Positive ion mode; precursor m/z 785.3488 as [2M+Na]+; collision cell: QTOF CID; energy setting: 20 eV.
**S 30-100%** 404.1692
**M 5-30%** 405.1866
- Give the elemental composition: C20H23N5O3
- Ion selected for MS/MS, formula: C40H46N10NaO6+
- What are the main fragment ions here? 404.1692 C20H23N5NaO3+
- What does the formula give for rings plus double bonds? 12
